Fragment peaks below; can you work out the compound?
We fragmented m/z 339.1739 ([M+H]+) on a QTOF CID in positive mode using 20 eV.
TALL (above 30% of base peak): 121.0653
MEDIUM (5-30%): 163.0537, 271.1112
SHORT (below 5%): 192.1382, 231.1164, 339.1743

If [M+H]+ is correct, the neutral compound is 339.1739 - 1.0073 = 338.1666 Da.
Candidate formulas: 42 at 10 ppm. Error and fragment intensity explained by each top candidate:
C15H20F2N6O -0.1 ppm, 100%
C17H26N2O3S +0.6 ppm, 100%
C18H19FN6 +3.3 ppm, 100%
C11H27N6O2PS +3.7 ppm, 100%
Spectrum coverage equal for C17H26N2O3S and C18H19FN6. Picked C17H26N2O3S, +0.6 ppm, RDBE 6.
Fragment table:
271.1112 C12H19N2O3S+, loss of C5H8
163.0537 C5H11N2O2S+, loss of C12H16O
121.0653 C8H9O+, loss of C9H18N2O2S; methoxybenzyl
Possible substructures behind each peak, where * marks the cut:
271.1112 *N(Cc1ccc(OC)cc1)S(=O)(=O)N1CCCC1
163.0537 *CN(*)S(=O)(=O)N1CCCC1
121.0653 *Cc1ccc(OC)cc1
The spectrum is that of N-(1-cyclopropylethyl)-N-[(4-methoxyphenyl)methyl]pyrrolidine-1-sulfonamide, C17H26N2O3S, SMILES COc1ccc(CN(C(C)C2CC2)S(=O)(=O)N2CCCC2)cc1.
